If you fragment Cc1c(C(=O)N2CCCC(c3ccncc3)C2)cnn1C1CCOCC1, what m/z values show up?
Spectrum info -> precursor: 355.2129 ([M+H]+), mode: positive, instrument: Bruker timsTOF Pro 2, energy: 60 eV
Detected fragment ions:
193.0971;5 = C10H13N2O2+
146.0969;18 = C10H12N+
144.0814;16 = C10H10N+
134.0972;2 = C9H12N+
131.0727;22 = C9H9N+
130.0654;24 = C9H8N+
129.0708;3 = C10H9+
120.0813;79 = C8H10N+
118.0652;7 = C8H8N+
117.0578;8 = C8H7N+
109.0400;100 = C5H5N2O+
105.0574;3 = C7H7N+
104.0495;6 = C7H6N+
103.0538;2 = C8H7+
93.0707;2
93.0581;2 = C6H7N+
91.0549;3 = C7H7+
82.0288;3 = C4H4NO+
80.0490;3 = C5H6N+
67.0544;3 = C5H7+
Collision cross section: 198.3
